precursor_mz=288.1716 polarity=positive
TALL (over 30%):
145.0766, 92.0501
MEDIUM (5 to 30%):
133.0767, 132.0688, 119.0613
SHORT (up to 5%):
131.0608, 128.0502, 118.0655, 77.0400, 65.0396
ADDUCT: [M+H]+
NEUTRAL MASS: 287.1634
CANDIDATE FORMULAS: C13H22FN3O3 (-0.7 ppm), C15H26ClNO2 (-3.1 ppm), C16H21N3O2 (+3.3 ppm), C10H23F2N3O4 (-4.7 ppm); 15 CHNOPSFCl formulas within 10 ppm
FORMULA: C16H21N3O2
FRAGMENTS: 145.0766 C9H9N2+; 133.0767 C8H9N2+; 132.0688 C8H8N2+; 119.0613 C7H7N2+; 92.0501 C6H6N+
SMILES: c1cccc2nc(CCNC(=O)C3CCCOC3C)[nH]c12
NAME: N-[2-(1H-1,3-benzodiazol-2-yl)ethyl]-2-methyloxane-3-carboxamide
INSTRUMENT: Bruker timsTOF Pro 2
COLLISION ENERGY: 60 eV
CCS: 170.2
